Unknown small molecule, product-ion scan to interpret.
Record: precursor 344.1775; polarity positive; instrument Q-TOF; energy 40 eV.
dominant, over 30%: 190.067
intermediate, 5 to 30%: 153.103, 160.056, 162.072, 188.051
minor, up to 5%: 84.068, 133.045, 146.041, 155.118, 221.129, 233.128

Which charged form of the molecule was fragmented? [M+H]+. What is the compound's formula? C19H22FN3O2. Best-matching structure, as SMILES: Cc1nc2cc(F)ccc2cc1C(=O)N1CCN(C2CCOC2)CC1. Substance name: 7-fluoro-2-methyl-3-[4-(oxolan-3-yl)piperazine-1-carbonyl]quinoline.
